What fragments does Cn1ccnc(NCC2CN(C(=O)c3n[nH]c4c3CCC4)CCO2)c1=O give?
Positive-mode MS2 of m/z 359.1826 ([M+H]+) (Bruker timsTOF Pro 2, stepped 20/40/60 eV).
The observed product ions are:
strong (>30%): 359.183 135.056
medium (5-30%): 225.135 182.093 178.098 164.082 138.066
weak (<5%): 100.076
Collision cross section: 185.8
